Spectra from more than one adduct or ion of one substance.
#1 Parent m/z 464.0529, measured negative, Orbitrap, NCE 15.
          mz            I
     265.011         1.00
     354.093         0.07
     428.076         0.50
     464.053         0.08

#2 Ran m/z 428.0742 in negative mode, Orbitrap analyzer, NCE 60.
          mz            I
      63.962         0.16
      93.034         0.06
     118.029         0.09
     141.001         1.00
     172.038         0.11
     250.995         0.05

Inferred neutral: 429.0835 from 464.0529 as [M+Cl]-, 429.0815 from 428.0742 as [M-H]-
- Chemical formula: C20H19N3O4S2
- What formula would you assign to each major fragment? from the [M+Cl]- precursor, 428.076 C20H18N3O4S2-, 265.011 C11H9N2O2S2-
- Predicted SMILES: C(C)Oc1ccc(NC(=O)CSc2ccc(S(=O)(=O)c3ccccc3)nn2)cc1
- Best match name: 2-{[6-(BENZENESULFONYL)PYRIDAZIN-3-YL]SULFANYL}-N-(4-ETHOXYPHENYL)ACETAMIDE
